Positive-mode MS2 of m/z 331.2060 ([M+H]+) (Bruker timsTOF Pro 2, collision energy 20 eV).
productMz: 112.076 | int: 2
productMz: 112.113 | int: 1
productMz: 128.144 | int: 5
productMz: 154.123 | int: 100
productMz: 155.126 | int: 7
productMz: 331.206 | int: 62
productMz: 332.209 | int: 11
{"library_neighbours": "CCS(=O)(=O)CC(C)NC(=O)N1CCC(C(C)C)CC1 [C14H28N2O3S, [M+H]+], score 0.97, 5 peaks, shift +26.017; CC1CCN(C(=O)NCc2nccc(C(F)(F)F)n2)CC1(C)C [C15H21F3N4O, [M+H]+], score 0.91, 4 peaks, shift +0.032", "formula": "C16H30N2O3S", "precursor_ion": "C16H31N2O3S+", "smiles": "C1CCC1CS(=O)(=O)CCNC(=O)N1CCC(C(C)C)CC1"}
